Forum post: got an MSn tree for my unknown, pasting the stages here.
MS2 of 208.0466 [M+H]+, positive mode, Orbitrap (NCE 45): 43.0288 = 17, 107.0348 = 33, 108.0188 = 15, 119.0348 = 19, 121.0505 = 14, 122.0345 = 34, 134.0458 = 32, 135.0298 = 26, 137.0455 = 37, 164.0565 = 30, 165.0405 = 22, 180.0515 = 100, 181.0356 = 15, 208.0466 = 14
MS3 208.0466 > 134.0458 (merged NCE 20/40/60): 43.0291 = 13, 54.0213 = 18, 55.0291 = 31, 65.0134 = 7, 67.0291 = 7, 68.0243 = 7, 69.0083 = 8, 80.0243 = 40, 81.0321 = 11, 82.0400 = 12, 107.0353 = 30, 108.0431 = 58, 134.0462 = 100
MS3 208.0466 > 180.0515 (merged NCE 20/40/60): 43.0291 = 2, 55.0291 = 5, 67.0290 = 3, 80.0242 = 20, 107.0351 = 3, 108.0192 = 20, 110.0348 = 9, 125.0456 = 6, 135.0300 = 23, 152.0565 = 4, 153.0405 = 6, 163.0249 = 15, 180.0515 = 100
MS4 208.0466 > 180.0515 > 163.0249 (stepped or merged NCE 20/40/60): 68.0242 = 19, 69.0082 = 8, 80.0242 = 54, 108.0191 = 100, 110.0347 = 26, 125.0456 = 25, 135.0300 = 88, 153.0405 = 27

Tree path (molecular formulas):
C7H6N5O3+ -(C2H2O3)-> C5H4N5+
C7H6N5O3+ -(CO)-> C6H6N5O2+ -(H3N)-> C6H3N4O2+
Question: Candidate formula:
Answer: C7H5N5O3
Question: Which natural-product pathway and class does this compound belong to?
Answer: Alkaloids; Pseudoalkaloids
Question: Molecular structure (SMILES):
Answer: Nc1nc(=O)c2nc(C(=O)O)cnc2[nH]1
Question: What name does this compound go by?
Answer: pterin-6-carboxylic acid
Question: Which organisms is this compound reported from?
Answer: Capsicum annuum
